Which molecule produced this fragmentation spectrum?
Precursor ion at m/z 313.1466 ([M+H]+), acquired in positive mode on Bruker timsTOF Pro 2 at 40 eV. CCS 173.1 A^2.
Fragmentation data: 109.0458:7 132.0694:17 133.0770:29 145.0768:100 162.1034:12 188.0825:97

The [M+H]+ assignment implies a neutral mass of 313.1466 - 1.0073 = 312.1393 Da.
Mass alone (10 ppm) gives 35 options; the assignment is C17H17FN4O, error +2.2 ppm, RDBE 11.
Taking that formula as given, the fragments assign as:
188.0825 C10H10N3O+, loss of C7H8FN
109.0458 C7H6F+, loss of C10H12N4O; fluorobenzyl
For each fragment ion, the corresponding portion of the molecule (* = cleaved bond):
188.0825 *C(=O)NCCc1cn2ccccc2n1
109.0458 *Cc1ccc(F)cc1
Verdict: O=C(NCCc1cn2ccccc2n1)NCc1ccc(F)cc1 (formula C17H17FN4O).
